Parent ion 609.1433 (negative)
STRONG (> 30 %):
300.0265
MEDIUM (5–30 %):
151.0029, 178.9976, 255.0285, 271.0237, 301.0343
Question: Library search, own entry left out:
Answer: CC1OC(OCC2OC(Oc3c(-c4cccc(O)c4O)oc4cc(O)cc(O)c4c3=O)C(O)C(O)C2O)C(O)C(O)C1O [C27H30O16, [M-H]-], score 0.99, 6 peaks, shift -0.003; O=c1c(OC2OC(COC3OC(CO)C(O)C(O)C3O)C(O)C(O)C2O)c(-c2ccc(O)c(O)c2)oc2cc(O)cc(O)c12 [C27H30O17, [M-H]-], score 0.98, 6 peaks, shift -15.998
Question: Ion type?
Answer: [M-H]-
Question: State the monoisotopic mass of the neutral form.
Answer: 610.1534
Question: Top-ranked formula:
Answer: C27H30O16
Question: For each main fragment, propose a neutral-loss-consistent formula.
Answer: 301.0343 C15H9O7-; 300.0265 C15H8O7-; 271.0237 C14H7O6-
Question: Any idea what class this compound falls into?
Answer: Phenylpropanoids and polyketides > Flavonoids > Flavonoid glycosides
Question: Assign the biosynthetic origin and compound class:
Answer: Shikimates and Phenylpropanoids / Flavonoids
Question: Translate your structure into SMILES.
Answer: CC1OC(OCC2OC(Oc3c(-c4ccc(O)c(O)c4)oc4cc(O)cc(O)c4c3=O)C(O)C(O)C2O)C(O)C(O)C1O
Question: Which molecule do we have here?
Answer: RUTIN
Question: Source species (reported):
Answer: Hypericum perforatum, Styphnolobium japonicum, Vitis vinifera, Ginkgo biloba and others
Question: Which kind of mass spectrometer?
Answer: Orbitrap ID-X
Question: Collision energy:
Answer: 45% (normalized)
